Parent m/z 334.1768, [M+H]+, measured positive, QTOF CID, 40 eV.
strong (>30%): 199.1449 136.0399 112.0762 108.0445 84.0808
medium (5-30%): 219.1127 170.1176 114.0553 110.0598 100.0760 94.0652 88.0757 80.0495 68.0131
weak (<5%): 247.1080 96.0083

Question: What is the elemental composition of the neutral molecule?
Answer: C17H23N3O4
Question: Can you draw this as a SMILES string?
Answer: O=C(c1conc1C1CC1)N1CCCC(C(=O)N2CCOCC2)C1
